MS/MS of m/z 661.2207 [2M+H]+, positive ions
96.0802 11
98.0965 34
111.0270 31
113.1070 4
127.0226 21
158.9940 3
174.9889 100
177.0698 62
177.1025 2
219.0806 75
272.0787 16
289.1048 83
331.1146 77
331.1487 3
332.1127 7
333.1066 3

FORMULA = C14H22N2O3S2
FRAGMENTS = 331.1146 C14H23N2O3S2+, 174.9889 C6H7O2S2+, 98.0965 C6H12N+
SMILES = CC(=O)N1CCC(CNS(=O)(=O)c2cc(C)c(C)s2)CC1
INSTRUMENT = Bruker timsTOF Pro 2
COLLISION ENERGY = 60 eV
CCS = 247.2
